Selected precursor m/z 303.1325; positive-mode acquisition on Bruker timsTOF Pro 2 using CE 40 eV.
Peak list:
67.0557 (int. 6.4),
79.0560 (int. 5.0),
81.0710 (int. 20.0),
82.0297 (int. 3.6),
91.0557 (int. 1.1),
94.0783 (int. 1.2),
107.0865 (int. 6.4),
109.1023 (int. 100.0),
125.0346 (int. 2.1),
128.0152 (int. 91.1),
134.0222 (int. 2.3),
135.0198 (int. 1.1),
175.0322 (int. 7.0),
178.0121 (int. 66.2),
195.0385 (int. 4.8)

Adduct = [M+H]+
Neutral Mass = 302.1242
Formula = C14H17F3N2O2
Fragments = 178.0121 C6H3F3NO2+, 109.1023 C8H13+, 81.0710 C6H9+
Groups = amide; trifluoromethyl
Smiles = Cc1noc(C(F)(F)F)c1C(=O)NCC1(C2CC2)CCC1
